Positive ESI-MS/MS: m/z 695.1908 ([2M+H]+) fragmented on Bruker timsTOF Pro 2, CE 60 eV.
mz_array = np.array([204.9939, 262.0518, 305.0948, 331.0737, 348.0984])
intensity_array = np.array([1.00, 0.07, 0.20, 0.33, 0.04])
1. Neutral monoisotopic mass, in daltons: 347.0915
2. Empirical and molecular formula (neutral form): C14H16F3N3O2S
3. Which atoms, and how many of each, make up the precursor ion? C28H33F6N6O4S2+
